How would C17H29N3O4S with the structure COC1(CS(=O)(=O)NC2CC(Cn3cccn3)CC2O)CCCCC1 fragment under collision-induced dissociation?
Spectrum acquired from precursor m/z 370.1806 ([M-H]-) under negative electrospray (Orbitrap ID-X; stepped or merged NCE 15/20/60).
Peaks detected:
above 30% of base peak: m/z 338.1545 [C16H24N3O3S-] / 63.9620 [O2S-]
5-30%: m/z 370.1803 [C17H28N3O4S-] / 78.9728 [HNO2S-] / 244.0763 [C9H14N3O3S-] / 67.0297 [C3H3N2-]
below 5%: m/z 135.0558 [C7H7N2O-] / 334.1231
